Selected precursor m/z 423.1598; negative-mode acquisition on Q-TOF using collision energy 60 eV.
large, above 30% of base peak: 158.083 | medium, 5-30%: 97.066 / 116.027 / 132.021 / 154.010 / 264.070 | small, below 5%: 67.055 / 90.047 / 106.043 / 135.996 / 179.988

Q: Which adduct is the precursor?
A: [M-H]-
Q: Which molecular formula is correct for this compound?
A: C20H28N2O6S
Q: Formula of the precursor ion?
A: C20H27N2O6S-
Q: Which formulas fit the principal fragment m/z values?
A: 264.070 C13H14NO3S-; 158.083 C7H12NO3-; 154.010 C7H6O2S-
Q: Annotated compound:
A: 2-(4-{2-[4-(piperidine-1-sulfonyl)phenyl]acetamido}oxan-4-yl)acetic acid
Q: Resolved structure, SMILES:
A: O=C(O)CC1(NC(=O)Cc2ccc(S(=O)(=O)N3CCCCC3)cc2)CCOCC1
